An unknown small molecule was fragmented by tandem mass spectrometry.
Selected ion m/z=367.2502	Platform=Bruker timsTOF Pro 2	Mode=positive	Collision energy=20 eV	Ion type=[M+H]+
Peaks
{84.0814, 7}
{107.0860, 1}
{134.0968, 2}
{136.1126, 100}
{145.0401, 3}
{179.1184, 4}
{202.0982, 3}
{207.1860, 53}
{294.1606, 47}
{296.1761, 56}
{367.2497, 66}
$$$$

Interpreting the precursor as [M+H]+ gives M = 367.2502 - 1.0073, i.e. 366.2429 Da.
The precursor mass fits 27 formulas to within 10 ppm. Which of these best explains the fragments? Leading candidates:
C19H31FN4O2 -0.5 ppm, 58%
C22H30N4O +2.6 ppm, 97%
C12H28F2N10O +3.7 ppm, 93%
C17H30F4N4 +6.2 ppm, 76%
Fragments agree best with C22H30N4O, which has 10 rings plus double bonds and a +2.6 ppm error.
Diagnostic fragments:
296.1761 C18H22N3O+, loss of C4H9N
294.1606 C18H20N3O+, loss of C4H11N
207.1860 C13H23N2+, loss of C9H8N2O
202.0982 C11H12N3O+, loss of C11H19N
145.0401 C8H5N2O+, loss of C14H26N2
136.1126 C9H14N+, loss of C13H17N3O
84.0814 C5H10N+, loss of C17H21N3O; tetrahydropyridinium (piperidine type)
Match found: C22H30N4O / CN(CC1CC12CCN(CCc1nc(-c3ccccc3)no1)CC2)C1CC1
